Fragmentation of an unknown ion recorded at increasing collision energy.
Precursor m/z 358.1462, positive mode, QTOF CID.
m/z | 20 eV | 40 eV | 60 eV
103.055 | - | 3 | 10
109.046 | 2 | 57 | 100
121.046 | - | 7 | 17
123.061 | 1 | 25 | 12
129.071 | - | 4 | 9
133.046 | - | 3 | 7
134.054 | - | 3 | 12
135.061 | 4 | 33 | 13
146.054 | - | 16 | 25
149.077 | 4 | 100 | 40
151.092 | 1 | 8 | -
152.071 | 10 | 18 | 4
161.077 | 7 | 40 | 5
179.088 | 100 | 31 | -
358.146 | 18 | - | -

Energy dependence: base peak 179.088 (C11H12FO+) at low CE -> 109.046 (C7H6F+) at high CE.
1. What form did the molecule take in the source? [M+H]+
2. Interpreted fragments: 179.088 C11H12FO+; 161.077 C11H10F+; 149.077 C10H10F+; 146.054 C10H7F+; 135.061 C9H8F+; 134.054 C9H7F+; 123.061 C8H8F+; 121.046 C8H6F+
3. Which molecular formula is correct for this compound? C20H20FNO4
4. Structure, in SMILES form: O=C(Nc1cccc2c1OCCO2)C1(c2cccc(F)c2)CCOCC1
